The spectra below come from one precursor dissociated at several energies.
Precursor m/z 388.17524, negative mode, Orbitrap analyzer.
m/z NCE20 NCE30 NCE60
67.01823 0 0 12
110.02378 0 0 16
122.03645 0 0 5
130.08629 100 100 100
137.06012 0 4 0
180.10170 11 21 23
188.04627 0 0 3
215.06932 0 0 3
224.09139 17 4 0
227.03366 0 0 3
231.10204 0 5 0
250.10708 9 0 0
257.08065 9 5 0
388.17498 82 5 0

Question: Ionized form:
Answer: [M-H]-
Question: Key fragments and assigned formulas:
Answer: 130.08629 C6H12NO2-; 110.02378 C5H4NO2-
Question: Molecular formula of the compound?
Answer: C21H27NO6
Question: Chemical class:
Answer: Organic acids and derivatives > Carboxylic acids and derivatives > Amino acids, peptides, and analogues
Question: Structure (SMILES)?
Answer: O=C(CCc1c(C)c2ccc(OC)c(C)c2oc1=O)NC(CC(C)C)C(=O)O
Question: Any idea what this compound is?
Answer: EiM07-28543
